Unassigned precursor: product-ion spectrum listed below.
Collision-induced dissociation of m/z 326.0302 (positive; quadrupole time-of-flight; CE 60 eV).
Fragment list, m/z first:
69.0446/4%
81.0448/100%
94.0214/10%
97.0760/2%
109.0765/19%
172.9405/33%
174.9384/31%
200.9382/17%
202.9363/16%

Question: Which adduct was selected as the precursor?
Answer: [M+H]+
Question: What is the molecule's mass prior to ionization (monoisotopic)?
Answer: 325.0226
Question: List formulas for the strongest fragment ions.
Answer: 172.9405 C6H3BrF+, 109.0765 C6H9N2+, 94.0214 C6H3F+, 81.0448 C4H5N2+, 69.0446 C3H5N2+
Question: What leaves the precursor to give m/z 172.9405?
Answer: C7H11N3O
Question: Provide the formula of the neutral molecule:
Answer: C13H13BrFN3O
Question: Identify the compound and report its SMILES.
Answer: CCn1cc(CNC(=O)c2cc(F)cc(Br)c2)cn1
